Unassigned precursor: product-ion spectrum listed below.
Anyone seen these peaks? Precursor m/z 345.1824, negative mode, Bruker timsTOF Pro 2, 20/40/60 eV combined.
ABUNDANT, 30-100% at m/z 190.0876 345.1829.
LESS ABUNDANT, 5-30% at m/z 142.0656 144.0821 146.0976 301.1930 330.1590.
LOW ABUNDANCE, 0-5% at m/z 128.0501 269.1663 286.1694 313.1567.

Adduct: [M-H]-
Neutral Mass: 346.1893
Precursor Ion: C19H25N2O4-
Fragments: 330.1590 C18H22N2O4-; 301.1930 C18H25N2O2-; 269.1663 C17H21N2O-; 190.0876 C11H12NO2-; 146.0976 C10H12N-; 144.0821 C10H10N-; 142.0656 C10H8N-; 128.0501 C9H6N-
Neutral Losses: CH3 (a methyl radical) to 330.1590; CO2 (carbon dioxide) to 301.1930
Formula: C19H26N2O4
Rdbe: 8
Groups: carboxylic acid; amide; benzene ring; piperidine
Smiles: CON1CCC(CC(=O)N2CCC(CC(=O)O)c3ccccc32)CC1
